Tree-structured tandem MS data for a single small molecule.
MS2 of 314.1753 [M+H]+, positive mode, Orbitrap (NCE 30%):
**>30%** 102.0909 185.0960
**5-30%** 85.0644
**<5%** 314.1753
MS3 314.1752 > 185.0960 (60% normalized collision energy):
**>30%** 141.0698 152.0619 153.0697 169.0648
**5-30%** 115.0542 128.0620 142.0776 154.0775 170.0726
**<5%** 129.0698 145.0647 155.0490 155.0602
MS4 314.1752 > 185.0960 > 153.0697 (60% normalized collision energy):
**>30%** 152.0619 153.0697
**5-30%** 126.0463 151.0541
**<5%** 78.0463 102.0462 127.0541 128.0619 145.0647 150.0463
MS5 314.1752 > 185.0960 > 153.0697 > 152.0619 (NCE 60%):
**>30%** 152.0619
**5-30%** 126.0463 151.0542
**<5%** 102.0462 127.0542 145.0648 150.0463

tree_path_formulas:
C19H24NO3+ -(C6H11NO2)-> C13H13O+ -(CH4O)-> C12H9+ -(H)-> C12H8+
FORMULA: C19H23NO3
SMILES: COc1ccc2cc(C(C)C(=O)NCC3CCCO3)ccc2c1
